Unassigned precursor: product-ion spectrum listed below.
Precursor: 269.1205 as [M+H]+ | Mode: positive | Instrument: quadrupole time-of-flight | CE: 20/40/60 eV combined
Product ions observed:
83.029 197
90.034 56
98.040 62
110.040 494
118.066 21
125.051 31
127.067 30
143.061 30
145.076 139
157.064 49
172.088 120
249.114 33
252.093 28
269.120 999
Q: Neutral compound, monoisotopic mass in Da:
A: 268.1124
Q: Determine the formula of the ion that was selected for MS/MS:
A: C15H14FN4+
Q: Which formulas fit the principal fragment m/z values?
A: 249.114 C15H13N4+; 172.088 C10H10N3+; 157.064 C9H7N3+; 145.076 C9H9N2+; 125.051 C6H6FN2+; 110.040 C6H5FN+; 98.040 C5H5FN+; 90.034 C6H4N+
Q: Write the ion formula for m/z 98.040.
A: C5H5FN+
Q: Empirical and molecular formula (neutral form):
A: C15H13FN4
Q: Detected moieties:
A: aniline nitrogen; benzene ring; pyridine; pyrimidine; aryl fluoride
Q: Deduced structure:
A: c1(NCc2ncccc2F)ncnc2ccc(C)cc12
